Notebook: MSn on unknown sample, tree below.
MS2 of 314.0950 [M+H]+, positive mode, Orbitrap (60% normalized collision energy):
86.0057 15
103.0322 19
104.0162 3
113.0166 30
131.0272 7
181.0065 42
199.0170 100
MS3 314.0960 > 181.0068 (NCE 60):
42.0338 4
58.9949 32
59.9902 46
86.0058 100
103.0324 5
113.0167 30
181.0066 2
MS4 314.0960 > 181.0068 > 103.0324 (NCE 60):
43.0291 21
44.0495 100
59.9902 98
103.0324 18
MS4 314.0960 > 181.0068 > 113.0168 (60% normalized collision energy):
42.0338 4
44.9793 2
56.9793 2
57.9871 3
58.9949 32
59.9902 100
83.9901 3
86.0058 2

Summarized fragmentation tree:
C16H16N3O2S+ -(C9H11N)-> C7H5N2O2S+ -(C3O2)-> C4H5N2S+
1. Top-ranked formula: C16H15N3O2S
2. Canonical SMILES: CC1Cc2ccccc2N1C(=O)c1cnc2n(c1=O)CCS2
